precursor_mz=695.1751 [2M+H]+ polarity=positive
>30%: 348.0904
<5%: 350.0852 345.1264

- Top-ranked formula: C17H17NO5S
- Ion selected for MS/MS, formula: C34H35N2O10S2+
- Assign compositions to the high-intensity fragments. 348.0904 C17H18NO5S+
- Which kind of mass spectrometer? Bruker timsTOF Pro 2
- Energy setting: 40 eV
- CCS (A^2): 259.8
